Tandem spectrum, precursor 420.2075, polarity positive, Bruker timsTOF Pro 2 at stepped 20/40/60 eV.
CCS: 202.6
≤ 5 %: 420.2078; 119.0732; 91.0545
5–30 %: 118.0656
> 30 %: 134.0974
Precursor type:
[M+H]+
Which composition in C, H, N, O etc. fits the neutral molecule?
C20H29N5O3S
Product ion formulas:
134.0974 C9H12N+, 119.0732 C8H9N+, 118.0656 C8H8N+, 91.0545 C7H7+
Compute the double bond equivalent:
9
What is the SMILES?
n1c(C)cc(NC(=O)CN(C)Cc2ccccc2N(C)C)n1C1CCS(=O)(=O)C1
